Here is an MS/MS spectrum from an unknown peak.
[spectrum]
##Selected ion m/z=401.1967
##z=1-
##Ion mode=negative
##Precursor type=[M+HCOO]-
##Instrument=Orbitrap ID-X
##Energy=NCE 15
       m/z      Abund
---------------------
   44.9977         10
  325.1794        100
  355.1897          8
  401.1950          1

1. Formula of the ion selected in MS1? C23H29O6-
2. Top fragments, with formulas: 355.1897 C22H27O4-; 325.1794 C21H25O3-
3. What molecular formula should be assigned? C22H28O4
4. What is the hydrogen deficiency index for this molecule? 9
5. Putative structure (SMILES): CC1CC2C3CCC4=CC(=O)C=CC4(C)C3=CCC2(C)C1(O)C(=O)CO
6. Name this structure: vamorolone
